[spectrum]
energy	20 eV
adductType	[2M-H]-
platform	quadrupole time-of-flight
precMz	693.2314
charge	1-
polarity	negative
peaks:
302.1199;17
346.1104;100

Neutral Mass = 347.1191
Formula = C18H21NO4S
Fragments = 346.1104 C18H20NO4S-
